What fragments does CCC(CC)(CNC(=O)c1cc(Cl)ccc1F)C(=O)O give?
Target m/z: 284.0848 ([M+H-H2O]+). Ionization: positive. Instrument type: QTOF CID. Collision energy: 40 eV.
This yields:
{"mz": [128.991,156.986,174.012],
 "rel": [11.6,100.0,6.1],
 "assignment": ["C6H3ClF+","C7H3ClFO+","C7H6ClFNO+"]}
Ion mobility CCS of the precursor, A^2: 165.4
